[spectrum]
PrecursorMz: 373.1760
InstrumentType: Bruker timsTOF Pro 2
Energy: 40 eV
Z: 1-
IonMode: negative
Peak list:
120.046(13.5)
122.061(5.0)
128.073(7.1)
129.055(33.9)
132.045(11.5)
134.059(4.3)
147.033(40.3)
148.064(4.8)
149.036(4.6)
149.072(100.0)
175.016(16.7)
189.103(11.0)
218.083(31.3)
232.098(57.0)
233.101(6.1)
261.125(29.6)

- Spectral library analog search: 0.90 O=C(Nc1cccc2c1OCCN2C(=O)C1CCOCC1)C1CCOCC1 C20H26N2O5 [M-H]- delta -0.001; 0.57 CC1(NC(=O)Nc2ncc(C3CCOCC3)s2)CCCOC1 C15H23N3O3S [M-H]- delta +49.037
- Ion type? [M-H]-
- Neutral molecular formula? C20H26N2O5
- Formula, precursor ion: C20H25N2O5-
- Formula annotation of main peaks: 261.125 C14H17N2O3-, 232.098 C13H14NO3-, 218.083 C12H12NO3-, 149.072 C8H9N2O-, 147.033 C8H5NO2-, 132.045 C8H6NO-, 129.055 C6H9O3-, 120.046 C7H6NO-
- Translate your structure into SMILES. O=C(CC1CCOC1)Nc1cccc2c1OCCN2C(=O)CC1CCOC1
